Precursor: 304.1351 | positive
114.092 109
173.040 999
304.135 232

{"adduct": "[M+H]+", "formula": "C17H18FNO3", "precursor_ion": "C17H19FNO3+", "fragments": "173.040 C11H6FO+, 114.092 C6H12NO+", "smiles": "c12ccccc1c(F)ccc2C(=O)N1CC(OC)CC1CO", "instrument": "Bruker timsTOF Pro 2", "collision_energy": "20 eV", "ccs": "166.8"}
